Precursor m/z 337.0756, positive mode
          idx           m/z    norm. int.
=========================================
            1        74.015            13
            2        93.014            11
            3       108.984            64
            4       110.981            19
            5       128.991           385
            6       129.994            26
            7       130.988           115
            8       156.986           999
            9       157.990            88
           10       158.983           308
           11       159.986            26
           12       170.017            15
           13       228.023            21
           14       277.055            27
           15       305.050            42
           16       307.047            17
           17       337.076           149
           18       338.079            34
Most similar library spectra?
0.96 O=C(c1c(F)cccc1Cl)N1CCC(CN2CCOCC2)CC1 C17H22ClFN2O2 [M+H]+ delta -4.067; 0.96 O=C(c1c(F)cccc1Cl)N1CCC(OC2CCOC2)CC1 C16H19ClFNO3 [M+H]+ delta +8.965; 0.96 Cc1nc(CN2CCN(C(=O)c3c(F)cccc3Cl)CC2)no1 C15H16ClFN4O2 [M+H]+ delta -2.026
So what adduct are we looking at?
[M+H]+
Based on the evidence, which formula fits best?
C16H14ClFN2O3
Product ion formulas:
156.986 C7H3ClFO+, 128.991 C6H3ClF+, 108.984 C6H2Cl+
Suggested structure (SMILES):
C(C(=O)OC)N(C(=O)c1cccc(F)c1Cl)c1cccc(C)n1
MS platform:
Bruker timsTOF Pro 2
CE:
stepped 20/40/60 eV
CCS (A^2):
169.7
